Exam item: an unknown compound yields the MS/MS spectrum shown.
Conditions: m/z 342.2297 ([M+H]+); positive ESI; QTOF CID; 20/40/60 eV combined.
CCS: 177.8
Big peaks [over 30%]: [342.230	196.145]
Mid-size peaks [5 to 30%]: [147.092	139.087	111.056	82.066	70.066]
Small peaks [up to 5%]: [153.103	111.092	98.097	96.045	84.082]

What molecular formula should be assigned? C19H27N5O. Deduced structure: CC(C)N1C(=O)NC2CN(CCc3nc4ccccc4n3C)CCC21.
